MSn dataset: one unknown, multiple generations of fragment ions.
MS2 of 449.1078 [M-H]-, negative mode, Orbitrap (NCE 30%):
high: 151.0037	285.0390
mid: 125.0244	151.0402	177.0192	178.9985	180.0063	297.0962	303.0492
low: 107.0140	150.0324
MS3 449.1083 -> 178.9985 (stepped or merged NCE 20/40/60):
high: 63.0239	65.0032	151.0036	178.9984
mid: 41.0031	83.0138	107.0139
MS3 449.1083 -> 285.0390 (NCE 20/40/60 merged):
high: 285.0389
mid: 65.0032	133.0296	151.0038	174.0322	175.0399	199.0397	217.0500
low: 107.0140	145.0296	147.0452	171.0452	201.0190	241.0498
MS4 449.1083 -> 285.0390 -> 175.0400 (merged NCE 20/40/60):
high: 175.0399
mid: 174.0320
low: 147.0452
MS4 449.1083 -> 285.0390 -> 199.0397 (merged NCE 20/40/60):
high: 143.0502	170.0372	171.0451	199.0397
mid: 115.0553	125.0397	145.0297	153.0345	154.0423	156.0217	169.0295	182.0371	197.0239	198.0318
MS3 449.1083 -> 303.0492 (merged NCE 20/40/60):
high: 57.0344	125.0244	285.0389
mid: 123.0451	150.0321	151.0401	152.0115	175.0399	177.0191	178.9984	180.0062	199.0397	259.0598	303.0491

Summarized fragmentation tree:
C21H21O11- -(C13H18O6)-> C8H3O5-
C21H21O11- -(C6H12O5)-> C15H9O6- -(C5H2O3)-> C10H7O3-
C21H21O11- -(C6H12O5)-> C15H9O6- -(C3H2O3)-> C12H7O3-
C21H21O11- -(C6H10O4)-> C15H11O7-
1. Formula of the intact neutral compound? C21H22O11
2. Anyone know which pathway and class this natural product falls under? Shikimates and Phenylpropanoids / Flavonoids / Dihydroflavonols
3. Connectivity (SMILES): CC1OC(OC2C(=O)c3c(O)cc(O)cc3OC2c2ccc(O)c(O)c2)C(O)C(O)C1O
4. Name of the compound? Astilbin
5. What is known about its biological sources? Smilax glabra, Vitis vinifera, Hypericum perforatum and others
